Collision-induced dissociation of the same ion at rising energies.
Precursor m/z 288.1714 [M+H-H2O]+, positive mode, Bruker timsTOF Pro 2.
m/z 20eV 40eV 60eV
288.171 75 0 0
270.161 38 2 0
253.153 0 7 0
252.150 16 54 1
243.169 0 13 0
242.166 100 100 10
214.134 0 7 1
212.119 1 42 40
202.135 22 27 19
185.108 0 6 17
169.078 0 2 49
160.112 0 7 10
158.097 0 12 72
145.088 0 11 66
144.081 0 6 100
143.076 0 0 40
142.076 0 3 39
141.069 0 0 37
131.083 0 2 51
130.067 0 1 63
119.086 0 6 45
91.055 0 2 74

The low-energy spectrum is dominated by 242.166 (C15H20N3+), the high-energy spectrum by 144.081 (C10H10N+).
Fragments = 270.161 C16H20N3O+; 252.150 C16H18N3+; 242.166 C15H20N3+; 212.119 C13H14N3+; 202.135 C12H16N3+; 185.108 C12H13N2+; 158.097 C11H12N+; 145.088 C10H11N+
Formula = C16H23N3O3
Smiles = Cc1cccc(NC2CCN(CC(=O)NCC(=O)O)CC2)c1
